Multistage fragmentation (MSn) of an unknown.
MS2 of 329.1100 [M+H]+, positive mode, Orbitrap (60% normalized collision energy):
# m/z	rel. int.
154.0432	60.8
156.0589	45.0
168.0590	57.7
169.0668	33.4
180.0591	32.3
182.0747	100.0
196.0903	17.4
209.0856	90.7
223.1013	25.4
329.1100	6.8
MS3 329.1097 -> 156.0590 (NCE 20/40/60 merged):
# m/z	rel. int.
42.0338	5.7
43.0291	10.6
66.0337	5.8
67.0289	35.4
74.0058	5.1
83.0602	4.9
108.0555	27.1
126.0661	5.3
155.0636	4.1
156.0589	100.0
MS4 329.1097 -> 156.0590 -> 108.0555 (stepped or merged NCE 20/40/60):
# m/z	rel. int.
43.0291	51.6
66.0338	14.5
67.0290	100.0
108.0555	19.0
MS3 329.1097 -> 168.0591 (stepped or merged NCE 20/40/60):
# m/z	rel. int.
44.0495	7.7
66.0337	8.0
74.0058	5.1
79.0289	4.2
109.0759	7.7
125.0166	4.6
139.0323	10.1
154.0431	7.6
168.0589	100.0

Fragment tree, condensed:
C13H21N4O2S2+ -(C7H11NO2S)-> C6H10N3S+ -(CH4S)-> C5H6N3+
C13H21N4O2S2+ -(C6H11NO2S)-> C7H10N3S+
formula	C13H20N4O2S2
smiles	CSc1nc(C)cc(N2CCN(S(=O)(=O)C3CC3)CC2)n1
